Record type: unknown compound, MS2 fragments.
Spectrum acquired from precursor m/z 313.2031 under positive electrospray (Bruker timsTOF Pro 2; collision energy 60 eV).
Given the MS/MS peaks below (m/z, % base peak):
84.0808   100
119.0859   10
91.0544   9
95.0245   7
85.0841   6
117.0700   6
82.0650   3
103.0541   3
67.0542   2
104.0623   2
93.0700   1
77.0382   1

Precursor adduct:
[M+H]+
Predicted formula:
C18H24N4O
Annotation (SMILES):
Cc1ccccc1C(C)NC(=O)c1ccn(C2CCCNC2)n1
